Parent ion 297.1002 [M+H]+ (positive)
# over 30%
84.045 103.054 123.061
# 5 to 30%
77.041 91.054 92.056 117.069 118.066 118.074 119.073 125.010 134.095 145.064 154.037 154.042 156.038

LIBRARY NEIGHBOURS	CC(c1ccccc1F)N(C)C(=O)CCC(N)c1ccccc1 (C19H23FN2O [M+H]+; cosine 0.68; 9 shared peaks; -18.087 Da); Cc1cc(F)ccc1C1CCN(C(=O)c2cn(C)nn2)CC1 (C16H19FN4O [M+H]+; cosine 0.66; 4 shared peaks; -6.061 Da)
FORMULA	C14H17ClN2O3
SMILES	COC(CNC(=O)C1CCC(=O)N1)c1cccc(Cl)c1
INSTRUMENT	Bruker timsTOF Pro 2
COLLISION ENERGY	40 eV
CCS	167.6
